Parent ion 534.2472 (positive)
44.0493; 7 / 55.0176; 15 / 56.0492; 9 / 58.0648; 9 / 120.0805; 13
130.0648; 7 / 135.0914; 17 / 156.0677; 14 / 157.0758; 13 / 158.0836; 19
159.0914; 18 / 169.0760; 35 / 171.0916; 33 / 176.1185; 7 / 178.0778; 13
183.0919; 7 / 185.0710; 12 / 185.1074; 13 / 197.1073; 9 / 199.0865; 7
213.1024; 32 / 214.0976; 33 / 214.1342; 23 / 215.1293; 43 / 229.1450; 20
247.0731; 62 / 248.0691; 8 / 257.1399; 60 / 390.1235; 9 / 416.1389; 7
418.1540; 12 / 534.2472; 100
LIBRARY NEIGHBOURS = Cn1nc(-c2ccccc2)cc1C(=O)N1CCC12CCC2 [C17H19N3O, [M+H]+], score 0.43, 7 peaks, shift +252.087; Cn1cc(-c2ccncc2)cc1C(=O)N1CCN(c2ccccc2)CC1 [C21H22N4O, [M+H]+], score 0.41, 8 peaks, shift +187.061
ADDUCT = [M+H]+
NEUTRAL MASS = 533.2402
FORMULA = C30H30F3N5O
PRECURSOR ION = C30H31F3N5O+
SMILES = c1cc(-c2ccc(-c3cc(CCC(=O)NC)n(-c4ccc(N5CCNCC5)cc4)n3)cc2)ccc1C(F)(F)F
NAME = ILK-IN-2
INSTRUMENT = Orbitrap ID-X
COLLISION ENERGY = NCE 20/45/60 merged
